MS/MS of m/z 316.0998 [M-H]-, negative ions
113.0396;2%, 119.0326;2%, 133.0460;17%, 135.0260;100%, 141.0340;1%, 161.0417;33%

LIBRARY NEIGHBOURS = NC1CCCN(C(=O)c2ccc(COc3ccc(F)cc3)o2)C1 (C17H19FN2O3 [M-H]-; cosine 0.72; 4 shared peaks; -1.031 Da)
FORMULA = C17H16FNO4
FRAGMENTS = 161.0417 C10H6FO-; 133.0460 C9H6F-
SMILES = O=C(O)C1CCCN(C(=O)c2occc2-c2ccc(F)cc2)C1
INSTRUMENT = Bruker timsTOF Pro 2
COLLISION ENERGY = 60 eV
CCS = 172.9
